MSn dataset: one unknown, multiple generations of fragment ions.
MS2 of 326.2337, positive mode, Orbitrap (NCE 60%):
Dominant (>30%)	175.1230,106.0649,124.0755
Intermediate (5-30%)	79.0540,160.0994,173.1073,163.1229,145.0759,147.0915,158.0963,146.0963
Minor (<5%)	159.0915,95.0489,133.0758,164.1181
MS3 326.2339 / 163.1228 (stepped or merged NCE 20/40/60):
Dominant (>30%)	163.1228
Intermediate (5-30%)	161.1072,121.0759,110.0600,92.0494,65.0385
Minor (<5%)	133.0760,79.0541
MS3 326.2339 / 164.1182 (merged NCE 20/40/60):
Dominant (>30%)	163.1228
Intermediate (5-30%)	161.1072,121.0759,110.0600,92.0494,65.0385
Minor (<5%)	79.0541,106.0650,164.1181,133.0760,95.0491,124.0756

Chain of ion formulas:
C19H28N5+, minus C9H13N3 gives C10H15N2+
C19H28N5+, minus C10H14N2 gives C9H14N3+
Which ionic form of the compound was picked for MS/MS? [M+H]+
Based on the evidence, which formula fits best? C19H27N5
What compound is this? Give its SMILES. Cc1ccc(CNc2nccc(C(C)(C)C)n2)c(N2CCCC2)n1
